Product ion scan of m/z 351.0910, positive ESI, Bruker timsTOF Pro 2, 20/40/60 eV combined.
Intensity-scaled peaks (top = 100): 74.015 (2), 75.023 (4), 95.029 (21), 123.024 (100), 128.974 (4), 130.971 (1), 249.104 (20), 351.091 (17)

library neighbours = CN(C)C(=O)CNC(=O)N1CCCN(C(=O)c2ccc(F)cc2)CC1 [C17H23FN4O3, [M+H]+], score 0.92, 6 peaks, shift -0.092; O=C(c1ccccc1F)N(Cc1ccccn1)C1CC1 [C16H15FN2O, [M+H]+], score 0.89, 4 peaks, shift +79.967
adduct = [M+H]+
formula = C17H16ClFN2O3
precursor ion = C17H17ClFN2O3+
smiles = O=C(c1ccc(Cl)o1)N1CCCN(C(=O)c2ccccc2F)CC1
